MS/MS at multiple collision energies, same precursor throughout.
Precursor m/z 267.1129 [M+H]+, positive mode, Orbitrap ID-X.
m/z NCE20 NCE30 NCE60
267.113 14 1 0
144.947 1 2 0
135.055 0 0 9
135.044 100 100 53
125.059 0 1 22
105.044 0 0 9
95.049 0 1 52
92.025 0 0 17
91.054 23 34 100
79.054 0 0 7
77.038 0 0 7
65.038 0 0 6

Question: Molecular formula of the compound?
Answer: C16H14N2O2
Question: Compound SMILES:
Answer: COc1ccc(-c2nc(Cc3ccccc3)no2)cc1
